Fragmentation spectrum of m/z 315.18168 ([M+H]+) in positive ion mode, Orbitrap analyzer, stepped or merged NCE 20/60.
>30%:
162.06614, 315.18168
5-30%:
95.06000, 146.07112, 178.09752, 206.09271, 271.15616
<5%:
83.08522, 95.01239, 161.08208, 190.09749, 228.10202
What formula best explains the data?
C17H22N4O2
Compound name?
4-[4-(5-CYCLOHEXYL-1,2,4-OXADIAZOL-3-YL)PYRIDIN-2-YL]MORPHOLINE
Tentative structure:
c1cc(-c2noc(C3CCCCC3)n2)cc(N2CCOCC2)n1
